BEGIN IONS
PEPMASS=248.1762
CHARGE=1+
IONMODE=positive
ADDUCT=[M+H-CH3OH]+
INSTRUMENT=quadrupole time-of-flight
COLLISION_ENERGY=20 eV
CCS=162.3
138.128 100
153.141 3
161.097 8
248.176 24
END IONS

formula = C15H25N3O2
smiles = CCCC1(COC)CCCN1Cc1nc(C2CC2)no1
name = 3-cyclopropyl-5-{[2-(methoxymethyl)-2-propylpyrrolidin-1-yl]methyl}-1,2,4-oxadiazole
